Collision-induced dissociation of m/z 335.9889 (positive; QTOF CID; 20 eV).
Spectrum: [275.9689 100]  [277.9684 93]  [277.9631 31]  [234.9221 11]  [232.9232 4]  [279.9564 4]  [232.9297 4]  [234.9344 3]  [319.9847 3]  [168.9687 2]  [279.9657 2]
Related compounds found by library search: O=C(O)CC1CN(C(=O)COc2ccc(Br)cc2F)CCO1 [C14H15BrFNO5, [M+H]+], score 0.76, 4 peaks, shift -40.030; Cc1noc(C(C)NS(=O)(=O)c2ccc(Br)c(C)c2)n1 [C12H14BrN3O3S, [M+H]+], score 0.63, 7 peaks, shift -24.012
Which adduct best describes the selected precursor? [M+H]+
What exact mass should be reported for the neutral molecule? 334.9827
What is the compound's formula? C11H14BrNO4S
Structural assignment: Cc1cc(Br)cc(S(=O)(=O)N(C)CCC(=O)O)c1
